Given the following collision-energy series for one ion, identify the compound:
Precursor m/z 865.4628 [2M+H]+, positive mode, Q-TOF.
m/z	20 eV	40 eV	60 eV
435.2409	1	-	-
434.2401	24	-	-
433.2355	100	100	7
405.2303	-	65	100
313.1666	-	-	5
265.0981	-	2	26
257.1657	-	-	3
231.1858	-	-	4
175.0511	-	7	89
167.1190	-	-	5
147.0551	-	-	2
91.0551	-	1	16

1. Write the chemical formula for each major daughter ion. 433.2355 C24H29N6O2+; 91.0551 C7H7+
2. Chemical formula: C24H28N6O2
3. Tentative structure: COc1ccc(C(=O)N2CCC3(CCN(Cc4ccccc4)C3)CC2)cc1-n1cnnn1
